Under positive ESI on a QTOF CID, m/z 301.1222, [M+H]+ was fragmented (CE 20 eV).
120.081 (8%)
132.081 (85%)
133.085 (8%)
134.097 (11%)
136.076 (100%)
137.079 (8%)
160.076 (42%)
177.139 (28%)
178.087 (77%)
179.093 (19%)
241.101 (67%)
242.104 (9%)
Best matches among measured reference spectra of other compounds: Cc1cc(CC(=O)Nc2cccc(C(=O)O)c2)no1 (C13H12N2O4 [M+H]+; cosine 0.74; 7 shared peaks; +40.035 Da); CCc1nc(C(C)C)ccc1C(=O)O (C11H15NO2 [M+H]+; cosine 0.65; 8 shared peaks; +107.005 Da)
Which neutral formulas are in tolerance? C13H20N2O4S (+1.8 ppm), C11H23ClFN2O2P (-6.8 ppm), C13H17FN2O5 (+9.2 ppm); 44 CHNOPSFCl formulas within 10 ppm
Which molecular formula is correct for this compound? C13H20N2O4S
Identify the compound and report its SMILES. CCN(C)S(=O)(=O)Nc1ccc(C(C)CC(=O)O)cc1
